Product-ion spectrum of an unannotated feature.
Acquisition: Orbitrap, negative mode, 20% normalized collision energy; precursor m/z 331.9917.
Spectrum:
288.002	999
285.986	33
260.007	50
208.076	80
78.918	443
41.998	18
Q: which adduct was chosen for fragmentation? [M-H]-. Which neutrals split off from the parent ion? CO2 (carbon dioxide) to 288.002. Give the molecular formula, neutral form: C15H12BrNO3. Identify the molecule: Bromfenac. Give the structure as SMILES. Nc1c(CC(=O)O)cccc1C(=O)c1ccc(Br)cc1.
